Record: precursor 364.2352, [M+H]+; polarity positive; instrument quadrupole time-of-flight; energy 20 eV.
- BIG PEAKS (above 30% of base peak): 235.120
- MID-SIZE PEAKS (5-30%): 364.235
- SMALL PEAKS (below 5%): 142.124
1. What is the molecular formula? C18H29N5O3
2. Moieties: tertiary amine; morpholine; imidazole; pyrimidine
3. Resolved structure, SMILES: C1(C(C)C)CN(Cc2nc3c(c(=O)[nH]c(=O)n3CCCC)n2C)CCO1
